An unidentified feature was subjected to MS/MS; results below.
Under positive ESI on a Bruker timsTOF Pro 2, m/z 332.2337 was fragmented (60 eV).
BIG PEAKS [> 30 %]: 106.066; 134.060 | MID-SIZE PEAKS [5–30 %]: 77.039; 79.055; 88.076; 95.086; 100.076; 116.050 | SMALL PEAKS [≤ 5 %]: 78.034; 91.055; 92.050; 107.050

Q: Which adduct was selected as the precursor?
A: [M+H]+
Q: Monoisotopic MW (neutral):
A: 331.2260
Q: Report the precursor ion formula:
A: C19H30N3O2+
Q: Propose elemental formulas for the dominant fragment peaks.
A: 134.060 C8H8NO+, 106.066 C7H8N+, 100.076 C5H10NO+, 79.055 C6H7+, 77.039 C6H5+
Q: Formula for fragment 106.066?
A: C7H8N+
Q: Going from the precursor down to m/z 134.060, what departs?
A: C11H22N2O
Q: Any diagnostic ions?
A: 100.076 = methylene-morpholinium, 91.055 = benzyl/tropylium, 77.039 = phenyl
Q: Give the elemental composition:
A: C19H29N3O2
Q: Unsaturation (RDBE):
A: 7
Q: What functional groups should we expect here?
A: amide; secondary amine; tertiary amine; benzene ring; morpholine
Q: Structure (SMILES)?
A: NC(=O)c1cccc(CNCC2(N3CCOCC3)CCCCC2)c1
Q: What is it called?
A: 3-[({[1-(morpholin-4-yl)cyclohexyl]methyl}amino)methyl]benzamide
